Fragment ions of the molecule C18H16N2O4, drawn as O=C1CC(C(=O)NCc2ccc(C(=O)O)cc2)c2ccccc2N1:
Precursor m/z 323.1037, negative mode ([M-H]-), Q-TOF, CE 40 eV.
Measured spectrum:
(116.051,0.095) <C8H6N->; (118.066,0.036) <C8H8N->; (128.050,0.319) <C9H6N->; (132.044,0.023) <C8H6NO->; (144.046,0.558) <C9H6NO->; (146.061,1.000) <C9H8NO->; (176.036,0.035) <C9H6NO3->
CCS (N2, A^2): 169.1
